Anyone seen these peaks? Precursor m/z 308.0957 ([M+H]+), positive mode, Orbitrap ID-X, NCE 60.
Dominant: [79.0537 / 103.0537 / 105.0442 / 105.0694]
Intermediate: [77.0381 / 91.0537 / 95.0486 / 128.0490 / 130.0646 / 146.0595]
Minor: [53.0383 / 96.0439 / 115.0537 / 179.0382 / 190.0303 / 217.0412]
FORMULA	C16H13N5S
FRAGMENTS	105.0694 C8H9+; 103.0537 C8H7+; 91.0537 C7H7+; 79.0537 C6H7+; 77.0381 C6H5+
SMILES	c1ccc(CCc2nn3c(-c4ccccn4)nnc3s2)cc1
